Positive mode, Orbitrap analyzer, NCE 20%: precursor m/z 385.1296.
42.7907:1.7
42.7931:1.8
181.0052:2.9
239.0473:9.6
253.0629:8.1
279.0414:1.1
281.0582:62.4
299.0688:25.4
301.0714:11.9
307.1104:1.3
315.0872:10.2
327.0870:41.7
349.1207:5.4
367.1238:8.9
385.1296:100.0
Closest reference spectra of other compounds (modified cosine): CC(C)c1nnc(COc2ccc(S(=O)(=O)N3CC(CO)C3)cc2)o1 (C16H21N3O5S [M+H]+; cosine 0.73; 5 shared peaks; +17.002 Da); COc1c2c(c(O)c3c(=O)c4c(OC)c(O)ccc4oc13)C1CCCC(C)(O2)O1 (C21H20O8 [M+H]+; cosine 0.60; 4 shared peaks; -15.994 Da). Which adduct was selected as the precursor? [M+H]+. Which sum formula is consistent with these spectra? C21H20O7. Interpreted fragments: 327.0870 C18H15O6+; 315.0872 C17H15O6+; 301.0714 C16H13O6+. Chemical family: Benzopyrans / 1-benzopyrans. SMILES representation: COc1c2c(c(O)c3c(=O)c4c(OC)cccc4oc13)C1CCCC(C)(O2)O1.
